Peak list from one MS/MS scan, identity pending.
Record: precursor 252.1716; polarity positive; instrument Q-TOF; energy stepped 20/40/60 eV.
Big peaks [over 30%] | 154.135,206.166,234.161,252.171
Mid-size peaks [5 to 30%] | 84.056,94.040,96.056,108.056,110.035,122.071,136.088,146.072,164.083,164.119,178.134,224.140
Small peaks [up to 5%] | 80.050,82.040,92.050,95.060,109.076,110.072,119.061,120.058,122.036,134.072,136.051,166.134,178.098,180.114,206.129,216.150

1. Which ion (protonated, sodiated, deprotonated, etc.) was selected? [M+H]+
2. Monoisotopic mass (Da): 251.1634
3. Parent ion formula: C13H22N3O2+
4. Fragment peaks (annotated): 234.161 C13H20N3O+, 206.166 C12H20N3+, 154.135 C8H16N3+
5. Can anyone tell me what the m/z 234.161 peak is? C13H20N3O+
6. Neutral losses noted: H2O (water) to 234.161
7. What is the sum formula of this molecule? C13H21N3O2
8. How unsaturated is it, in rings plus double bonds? 5
9. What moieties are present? amide, alcohol, pyrazole
10. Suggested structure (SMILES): CC(C)CCn1ccc(NC(=O)C2(O)CCC2)n1
